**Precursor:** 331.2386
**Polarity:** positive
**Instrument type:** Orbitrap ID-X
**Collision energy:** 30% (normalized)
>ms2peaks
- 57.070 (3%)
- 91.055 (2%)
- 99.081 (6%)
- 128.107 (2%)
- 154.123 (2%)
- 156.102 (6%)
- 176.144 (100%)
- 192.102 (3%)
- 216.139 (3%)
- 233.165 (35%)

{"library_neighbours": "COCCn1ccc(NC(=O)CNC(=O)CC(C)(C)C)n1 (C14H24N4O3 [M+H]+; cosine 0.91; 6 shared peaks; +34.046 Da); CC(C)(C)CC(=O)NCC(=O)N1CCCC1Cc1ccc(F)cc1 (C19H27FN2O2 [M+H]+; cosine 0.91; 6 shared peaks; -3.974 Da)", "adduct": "[M+H]+", "neutral_mass": "330.2307", "formula": "C20H30N2O2", "smiles": "CC(C)(C)CC(=O)NCC(=O)N1CCCC1CCc1ccccc1"}
